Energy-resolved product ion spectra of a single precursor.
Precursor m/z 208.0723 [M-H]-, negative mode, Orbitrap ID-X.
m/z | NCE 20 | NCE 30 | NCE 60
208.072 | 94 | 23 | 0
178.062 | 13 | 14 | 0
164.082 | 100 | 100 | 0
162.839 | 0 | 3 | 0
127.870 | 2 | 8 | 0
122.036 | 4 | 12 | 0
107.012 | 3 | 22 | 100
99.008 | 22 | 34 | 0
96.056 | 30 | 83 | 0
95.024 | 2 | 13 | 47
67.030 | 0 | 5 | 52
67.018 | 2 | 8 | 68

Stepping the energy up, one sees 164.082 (C8H10N3O-) lose its lead to 107.012 (C4HN3O-).
{"formula": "C9H11N3O3", "smiles": "Cn1cc(N2CC(C(=O)O)CC2=O)cn1"}
